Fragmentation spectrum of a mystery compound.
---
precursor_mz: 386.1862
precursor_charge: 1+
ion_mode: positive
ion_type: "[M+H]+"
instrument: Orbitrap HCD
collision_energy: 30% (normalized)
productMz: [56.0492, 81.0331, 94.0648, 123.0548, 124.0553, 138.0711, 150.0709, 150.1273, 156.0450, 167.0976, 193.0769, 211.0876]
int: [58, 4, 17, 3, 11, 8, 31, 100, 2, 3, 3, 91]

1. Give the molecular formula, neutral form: C21H24FN3O3
2. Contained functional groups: urea, carbamate, benzene ring, aryl fluoride
3. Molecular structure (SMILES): CC(C)(C)c1ccc(NC(=O)NCC2CN(c3ccc(F)cc3)C(=O)O2)cc1
